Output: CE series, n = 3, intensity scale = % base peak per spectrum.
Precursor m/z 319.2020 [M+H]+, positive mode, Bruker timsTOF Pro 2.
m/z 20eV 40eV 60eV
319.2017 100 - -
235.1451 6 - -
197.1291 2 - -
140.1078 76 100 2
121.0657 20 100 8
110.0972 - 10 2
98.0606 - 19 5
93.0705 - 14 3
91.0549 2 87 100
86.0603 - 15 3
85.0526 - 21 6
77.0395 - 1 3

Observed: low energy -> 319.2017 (C18H27N2O3+) base peak; high energy -> 91.0549 (C7H7+) base peak.
Question: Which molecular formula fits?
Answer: C18H26N2O3
Question: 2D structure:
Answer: C1(C2COCCN2CC(=O)N(C)Cc2ccccc2OC)CC1
